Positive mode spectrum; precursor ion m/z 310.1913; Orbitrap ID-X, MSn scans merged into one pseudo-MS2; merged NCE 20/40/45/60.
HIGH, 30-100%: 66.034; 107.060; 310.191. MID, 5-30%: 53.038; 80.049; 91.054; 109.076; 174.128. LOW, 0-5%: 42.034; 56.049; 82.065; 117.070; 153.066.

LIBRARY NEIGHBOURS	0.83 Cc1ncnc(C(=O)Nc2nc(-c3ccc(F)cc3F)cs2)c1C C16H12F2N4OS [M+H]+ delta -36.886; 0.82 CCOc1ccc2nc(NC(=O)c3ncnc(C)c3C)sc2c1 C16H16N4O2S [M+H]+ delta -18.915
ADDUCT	[M+H]+
CANDIDATE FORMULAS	C19H23N3O (-0.3 ppm), C14H23F4N3 (+3.9 ppm), C16H24FN3O2 (-4.0 ppm); 7 CHNOPSFCl formulas within 5 ppm
FORMULA	C19H23N3O
SMILES	Cc1ncnc(C(=O)N2CCC(Cc3ccccc3)CC2)c1C
